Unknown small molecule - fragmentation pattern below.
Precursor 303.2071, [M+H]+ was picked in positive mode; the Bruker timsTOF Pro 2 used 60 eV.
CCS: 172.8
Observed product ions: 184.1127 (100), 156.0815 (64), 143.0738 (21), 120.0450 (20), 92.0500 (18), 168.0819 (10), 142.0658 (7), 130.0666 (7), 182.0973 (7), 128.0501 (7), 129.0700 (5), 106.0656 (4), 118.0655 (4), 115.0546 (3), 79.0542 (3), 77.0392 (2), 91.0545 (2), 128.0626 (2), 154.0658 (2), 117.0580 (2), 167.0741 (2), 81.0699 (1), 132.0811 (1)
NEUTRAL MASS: 302.1994
PRECURSOR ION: C18H27N2O2+
FRAGMENTS: 184.1127 C13H14N+, 168.0819 C12H10N+, 156.0815 C11H10N+, 143.0738 C10H9N+, 142.0658 C10H8N+, 130.0666 C9H8N+, 120.0450 C7H6NO+, 92.0500 C6H6N+
FORMULA: C18H26N2O2
RDBE: 7
GROUPS: amide, alcohol, aniline nitrogen, benzene ring, pyrrolidine
SMILES: CC1(O)CCN(C(=O)c2ccccc2NC2CCCCC2)C1
